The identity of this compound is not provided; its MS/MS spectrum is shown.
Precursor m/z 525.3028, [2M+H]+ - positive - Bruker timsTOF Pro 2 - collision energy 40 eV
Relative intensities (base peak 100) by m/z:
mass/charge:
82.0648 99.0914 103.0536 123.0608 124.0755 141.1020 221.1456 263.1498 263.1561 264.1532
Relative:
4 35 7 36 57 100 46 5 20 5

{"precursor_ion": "C30H39F2N4O2+", "fragments": "141.1020 C7H13N2O+; 124.0755 C7H10NO+; 123.0608 C8H8F+", "formula": "C15H19FN2O", "groups": "lactam, secondary amine, benzene ring, aryl fluoride", "smiles": "CC(NC1CC(=O)N(C2CC2)C1)c1cccc(F)c1", "name": "1-cyclopropyl-4-{[1-(3-fluorophenyl)ethyl]amino}pyrrolidin-2-one"}
